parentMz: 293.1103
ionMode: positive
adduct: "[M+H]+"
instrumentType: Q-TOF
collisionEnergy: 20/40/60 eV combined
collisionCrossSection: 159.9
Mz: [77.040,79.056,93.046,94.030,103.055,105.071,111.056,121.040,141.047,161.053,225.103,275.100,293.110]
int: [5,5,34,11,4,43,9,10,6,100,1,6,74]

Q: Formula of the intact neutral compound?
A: C15H14F2N2O2
Q: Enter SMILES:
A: Cc1ccc(CC(=O)Nc2ncccc2OC(F)F)cc1
